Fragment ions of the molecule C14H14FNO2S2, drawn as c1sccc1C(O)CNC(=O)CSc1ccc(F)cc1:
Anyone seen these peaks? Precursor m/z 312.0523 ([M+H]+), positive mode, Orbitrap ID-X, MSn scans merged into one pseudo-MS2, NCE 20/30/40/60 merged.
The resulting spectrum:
44.9793 190 CHS+
65.0384 284
67.0415 126
82.0650 160
93.0571 415
97.0105 395 C5H5S+
99.0261 297 C5H7S+
126.0370 999 C6H8NS+
141.0166 137 C7H6FS+
149.0507 129
294.0418 112 C14H13FNOS2+
